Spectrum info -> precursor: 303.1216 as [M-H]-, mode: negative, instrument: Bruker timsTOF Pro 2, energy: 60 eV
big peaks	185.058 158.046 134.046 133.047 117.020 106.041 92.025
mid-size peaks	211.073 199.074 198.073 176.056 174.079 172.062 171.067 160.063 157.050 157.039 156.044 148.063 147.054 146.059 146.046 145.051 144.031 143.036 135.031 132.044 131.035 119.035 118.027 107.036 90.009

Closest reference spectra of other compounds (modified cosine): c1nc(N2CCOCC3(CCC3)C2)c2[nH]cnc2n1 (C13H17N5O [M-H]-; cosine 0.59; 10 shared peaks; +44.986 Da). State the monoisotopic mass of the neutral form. 304.1284. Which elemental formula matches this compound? C13H16N6O3. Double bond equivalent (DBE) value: 9. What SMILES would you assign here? Nc1c(N2CCOC(CC(=O)O)C2)ncnc1-n1cccn1.
